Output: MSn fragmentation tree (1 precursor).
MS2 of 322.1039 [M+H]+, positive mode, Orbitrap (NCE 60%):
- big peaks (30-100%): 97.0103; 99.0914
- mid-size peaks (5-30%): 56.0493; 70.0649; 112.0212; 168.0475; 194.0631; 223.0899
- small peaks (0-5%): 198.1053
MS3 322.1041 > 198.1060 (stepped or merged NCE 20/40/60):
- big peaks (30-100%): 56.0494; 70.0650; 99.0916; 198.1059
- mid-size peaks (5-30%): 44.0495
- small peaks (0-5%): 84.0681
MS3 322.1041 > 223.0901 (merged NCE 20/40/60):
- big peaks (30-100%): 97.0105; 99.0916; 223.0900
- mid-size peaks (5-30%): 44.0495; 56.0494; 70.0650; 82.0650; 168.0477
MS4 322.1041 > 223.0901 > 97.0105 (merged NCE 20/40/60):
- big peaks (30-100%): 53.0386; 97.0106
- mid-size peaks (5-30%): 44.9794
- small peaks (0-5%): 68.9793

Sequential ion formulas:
C15H20N3OS2+ -(C6H4OS)-> C9H16N3S+
C15H20N3OS2+ -(C4H5NS)-> C11H15N2OS+ -(C6H10N2O)-> C5H5S+
{"formula": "C15H19N3OS2", "smiles": "Cc1csc(CN2CCN(C(=O)Cc3cccs3)CC2)n1"}
